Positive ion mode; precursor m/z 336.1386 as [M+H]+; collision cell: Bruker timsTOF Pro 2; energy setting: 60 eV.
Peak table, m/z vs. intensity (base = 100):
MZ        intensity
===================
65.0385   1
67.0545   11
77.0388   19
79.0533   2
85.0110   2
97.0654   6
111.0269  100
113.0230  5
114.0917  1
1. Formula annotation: C16H21N3O3S
2. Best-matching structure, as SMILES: C1CC(C(NC(=O)C(C)c2ccsc2)c2nc(C)no2)CCO1
3. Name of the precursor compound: N-[(3-methyl-1,2,4-oxadiazol-5-yl)(oxan-4-yl)methyl]-2-(thiophen-3-yl)propanamide
